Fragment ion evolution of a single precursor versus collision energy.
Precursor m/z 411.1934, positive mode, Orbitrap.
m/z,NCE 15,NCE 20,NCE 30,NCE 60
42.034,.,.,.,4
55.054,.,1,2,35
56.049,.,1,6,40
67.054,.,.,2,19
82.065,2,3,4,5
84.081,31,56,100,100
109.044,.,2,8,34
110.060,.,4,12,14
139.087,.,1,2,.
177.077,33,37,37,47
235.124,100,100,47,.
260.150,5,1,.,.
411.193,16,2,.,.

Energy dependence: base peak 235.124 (C13H16FN2O+) at low CE -> 84.081 (C5H10N+) at high CE.
Q: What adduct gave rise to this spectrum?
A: [M+H]+
Q: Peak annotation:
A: 235.124 C13H16FN2O+; 177.077 C8H9N4O+; 110.060 C6H8NO+; 109.044 C7H6F+; 84.081 C5H10N+; 67.054 C5H7+; 56.049 C3H6N+; 55.054 C4H7+
Q: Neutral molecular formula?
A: C21H23FN6O2
Q: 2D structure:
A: Cn1cc(-c2cnc(OC3CCN(C(=O)NCc4ccc(F)cc4)CC3)nc2)cn1
